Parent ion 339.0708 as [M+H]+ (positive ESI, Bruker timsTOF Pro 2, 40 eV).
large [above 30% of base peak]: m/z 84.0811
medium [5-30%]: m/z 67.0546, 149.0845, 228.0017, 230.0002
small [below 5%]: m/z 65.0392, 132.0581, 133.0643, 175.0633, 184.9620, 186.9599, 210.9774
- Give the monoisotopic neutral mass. 338.0630
- Formula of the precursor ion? C15H20BrN2O2+
- Label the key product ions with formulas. 228.0017 C9H11BrNO+; 149.0845 C9H11NO+; 133.0643 C9H9O+; 132.0581 C9H8O+; 84.0811 C5H10N+; 67.0546 C5H7+
- Assign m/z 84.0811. C5H10N+
- Interpret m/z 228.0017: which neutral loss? C6H9NO
- MolecularFormula: C15H19BrN2O2
- rdbe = 7
- Functional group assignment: amide; primary amine; benzene ring; aryl bromide
- Canonical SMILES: NC(C(=O)N1CCOc2ccc(Br)cc2C1)C1CCC1
- Record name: 2-amino-1-(7-bromo-2,3,4,5-tetrahydro-1,4-benzoxazepin-4-yl)-2-cyclobutylethan-1-one
